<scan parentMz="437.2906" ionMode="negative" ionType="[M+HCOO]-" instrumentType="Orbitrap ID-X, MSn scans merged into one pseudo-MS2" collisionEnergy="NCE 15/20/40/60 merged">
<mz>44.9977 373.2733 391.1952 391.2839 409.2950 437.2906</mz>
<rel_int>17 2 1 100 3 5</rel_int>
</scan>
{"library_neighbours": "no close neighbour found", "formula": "C24H40O4", "class": "Bile acids, alcohols and derivatives", "smiles": "C1CC(C(C)CCC(=O)O)C2(C)CCC3C(C(O)CC4CC(O)CCC43C)C12"}
